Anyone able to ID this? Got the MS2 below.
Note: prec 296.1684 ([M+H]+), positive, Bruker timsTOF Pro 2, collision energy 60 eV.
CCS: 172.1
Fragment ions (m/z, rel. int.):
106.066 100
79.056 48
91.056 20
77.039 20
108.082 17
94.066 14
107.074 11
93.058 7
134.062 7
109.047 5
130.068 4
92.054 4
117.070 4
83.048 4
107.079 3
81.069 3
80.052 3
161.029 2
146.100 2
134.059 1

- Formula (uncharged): C16H25NO2S
- Present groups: amide, benzene ring
- Identify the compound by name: 3-methyl-N-{3-[(2-methylpropane-2-sulfinyl)methyl]phenyl}butanamide
- Annotated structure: C(=O)(CC(C)C)Nc1cccc(CS(=O)C(C)(C)C)c1
